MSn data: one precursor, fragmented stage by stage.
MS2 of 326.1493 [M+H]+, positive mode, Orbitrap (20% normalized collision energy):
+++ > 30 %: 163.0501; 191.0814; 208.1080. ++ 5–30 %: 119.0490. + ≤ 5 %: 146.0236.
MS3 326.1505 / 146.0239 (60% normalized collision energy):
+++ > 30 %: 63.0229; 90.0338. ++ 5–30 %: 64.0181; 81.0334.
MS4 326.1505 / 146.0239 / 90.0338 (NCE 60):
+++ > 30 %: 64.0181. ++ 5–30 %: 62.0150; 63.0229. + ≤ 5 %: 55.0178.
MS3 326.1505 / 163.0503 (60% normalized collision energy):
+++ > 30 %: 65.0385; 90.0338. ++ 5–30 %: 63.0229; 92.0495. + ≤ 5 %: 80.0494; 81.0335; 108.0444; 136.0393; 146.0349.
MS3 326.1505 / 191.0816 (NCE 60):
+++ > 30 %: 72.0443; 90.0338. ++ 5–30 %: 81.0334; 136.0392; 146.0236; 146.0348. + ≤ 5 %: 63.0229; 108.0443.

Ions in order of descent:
C18H20N3O3+, minus C10H16N2O gives C8H4NO2+, minus C2O2 gives C6H4N+
C18H20N3O3+, minus C10H13NO gives C8H7N2O2+
C18H20N3O3+, minus C8H9NO gives C10H11N2O2+
Neutral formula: C18H19N3O3. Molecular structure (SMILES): CN(C)C(=O)c1cccc(NC(=O)NC2COc3ccccc32)c1.
